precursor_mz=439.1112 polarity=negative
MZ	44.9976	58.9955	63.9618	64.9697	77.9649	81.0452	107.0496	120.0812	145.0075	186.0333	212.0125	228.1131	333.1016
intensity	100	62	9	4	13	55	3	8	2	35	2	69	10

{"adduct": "[M+HCOO]-", "formula": "C17H22N4O3S2", "precursor_ion": "C18H23N4O5S2-", "fragments": "333.1016 C15H17N4O3S-; 228.1131 C13H14N3O-; 81.0452 C4H5N2-; 77.9649 NO2S-; 58.9955 C2H3S-", "smiles": "Cc1cc(C)cc(NC(=O)c2cn(C)nc2S(=O)(=O)N2CCSCC2)c1", "name": "N-(3,5-DIMETHYLPHENYL)-1-METHYL-3-(THIOMORPHOLINE-4-SULFONYL)-1H-PYRAZOLE-4-CARBOXAMIDE", "instrument": "Orbitrap ID-X", "collision_energy": "60% (normalized)"}
